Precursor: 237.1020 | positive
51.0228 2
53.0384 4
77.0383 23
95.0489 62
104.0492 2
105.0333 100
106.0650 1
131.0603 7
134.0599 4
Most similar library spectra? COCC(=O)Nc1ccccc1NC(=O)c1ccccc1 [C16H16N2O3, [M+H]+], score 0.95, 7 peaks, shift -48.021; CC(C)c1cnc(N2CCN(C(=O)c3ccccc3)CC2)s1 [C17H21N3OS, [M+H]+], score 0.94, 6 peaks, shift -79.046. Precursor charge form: [M+H]+. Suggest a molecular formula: C15H12N2O. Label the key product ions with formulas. 131.0603 C8H7N2+, 105.0333 C7H5O+, 77.0383 C6H5+. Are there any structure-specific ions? 105.0333 = benzoyl, 77.0383 = phenyl. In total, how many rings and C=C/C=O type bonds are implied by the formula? 11. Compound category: Indoles. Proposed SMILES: O=C(Nc1ccc2[nH]ccc2c1)c1ccccc1. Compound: N-(1H-indol-5-yl)benzamide. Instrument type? Orbitrap ID-X. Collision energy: NCE 60.
